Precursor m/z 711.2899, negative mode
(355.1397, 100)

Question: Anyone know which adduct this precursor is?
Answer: [2M-H]-
Question: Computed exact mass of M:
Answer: 356.1485
Question: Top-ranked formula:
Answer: C18H20N4O4
Question: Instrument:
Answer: Bruker timsTOF Pro 2
Question: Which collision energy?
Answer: 20 eV
Question: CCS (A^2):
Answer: 256.6
